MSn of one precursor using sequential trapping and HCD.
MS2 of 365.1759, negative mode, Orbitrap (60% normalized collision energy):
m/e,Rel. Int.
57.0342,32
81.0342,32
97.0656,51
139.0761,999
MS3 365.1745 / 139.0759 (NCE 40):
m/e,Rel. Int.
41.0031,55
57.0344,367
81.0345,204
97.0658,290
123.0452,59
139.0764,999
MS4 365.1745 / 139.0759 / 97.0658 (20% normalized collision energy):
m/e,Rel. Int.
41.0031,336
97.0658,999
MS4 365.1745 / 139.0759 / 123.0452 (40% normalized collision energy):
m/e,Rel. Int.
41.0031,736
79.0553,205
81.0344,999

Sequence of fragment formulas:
C23H25O4-, minus C15H14O2 gives C8H11O2-, minus C2H2O gives C6H9O-
C23H25O4-, minus C15H14O2 gives C8H11O2-, minus CH4 gives C7H7O2-
ADDUCT: [M-H]-
FORMULA: C23H26O4
CLASS: 1-benzopyrans
SMILES: CC1(C)CC(=O)C(C2C3=C(CC(C)(C)CC3=O)Oc3ccccc32)C(=O)C1
